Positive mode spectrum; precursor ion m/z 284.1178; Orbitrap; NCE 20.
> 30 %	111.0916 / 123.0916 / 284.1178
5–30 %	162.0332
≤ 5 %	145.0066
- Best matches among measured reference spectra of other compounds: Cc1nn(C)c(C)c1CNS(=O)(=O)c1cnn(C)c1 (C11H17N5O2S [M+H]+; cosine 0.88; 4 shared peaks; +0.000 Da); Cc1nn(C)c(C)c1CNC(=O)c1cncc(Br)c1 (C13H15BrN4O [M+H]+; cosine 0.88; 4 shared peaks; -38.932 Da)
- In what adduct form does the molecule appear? [M+H]+
- Molecular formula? C11H17N5O2S
- Which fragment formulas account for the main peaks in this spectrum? 162.0332 C4H8N3O2S+, 123.0916 C7H11N2+, 111.0916 C6H11N2+
- SMILES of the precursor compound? c1(S(=O)(=O)NCc2c(C)nn(C)c2C)ccnn1C
